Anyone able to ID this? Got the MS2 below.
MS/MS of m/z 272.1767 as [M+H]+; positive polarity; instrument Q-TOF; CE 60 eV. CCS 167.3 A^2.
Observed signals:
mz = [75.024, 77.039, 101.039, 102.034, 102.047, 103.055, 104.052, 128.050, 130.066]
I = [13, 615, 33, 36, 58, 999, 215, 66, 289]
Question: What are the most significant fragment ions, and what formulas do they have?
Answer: 130.066 C9H8N+; 128.050 C9H6N+; 103.055 C8H7+; 102.047 C8H6+; 77.039 C6H5+
Question: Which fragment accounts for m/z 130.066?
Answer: C9H8N+
Question: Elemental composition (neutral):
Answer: C16H21N3O
Question: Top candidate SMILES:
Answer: C=CCC(CC)NC(=O)NC(C)c1cccc(C#N)c1
